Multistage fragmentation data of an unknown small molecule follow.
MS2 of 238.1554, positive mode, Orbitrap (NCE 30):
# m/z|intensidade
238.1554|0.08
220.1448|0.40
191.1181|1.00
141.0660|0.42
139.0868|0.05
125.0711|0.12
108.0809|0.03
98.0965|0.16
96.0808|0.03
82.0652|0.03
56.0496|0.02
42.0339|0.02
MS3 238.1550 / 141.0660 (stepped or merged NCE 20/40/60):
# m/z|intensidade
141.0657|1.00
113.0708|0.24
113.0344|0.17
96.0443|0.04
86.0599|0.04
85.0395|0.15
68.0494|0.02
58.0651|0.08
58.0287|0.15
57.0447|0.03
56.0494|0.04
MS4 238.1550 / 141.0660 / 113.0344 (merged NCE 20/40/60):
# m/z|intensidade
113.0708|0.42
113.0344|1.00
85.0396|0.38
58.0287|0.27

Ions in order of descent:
C12H20N3O2+, minus C6H11N gives C6H9N2O2+, minus C2H4 gives C4H5N2O2+
- Fragmented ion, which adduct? [M+H]+
- Molecular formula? C12H19N3O2
- Write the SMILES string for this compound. CCn1cc2c(n1)C(O)CC1(CCNCC1)O2
